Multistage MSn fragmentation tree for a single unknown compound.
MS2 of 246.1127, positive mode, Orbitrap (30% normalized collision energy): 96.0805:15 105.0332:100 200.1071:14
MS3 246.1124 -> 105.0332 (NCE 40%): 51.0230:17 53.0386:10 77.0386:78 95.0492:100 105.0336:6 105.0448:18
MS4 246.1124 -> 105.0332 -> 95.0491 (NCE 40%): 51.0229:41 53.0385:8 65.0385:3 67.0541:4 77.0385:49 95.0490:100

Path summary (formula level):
C14H16NO3+ -(C7H11NO2)-> C7H5O+
{"adduct": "[M+H]+", "formula": "C14H15NO3", "smiles": "O=C(O)C1C2CCC(C2)N1C(=O)c1ccccc1"}
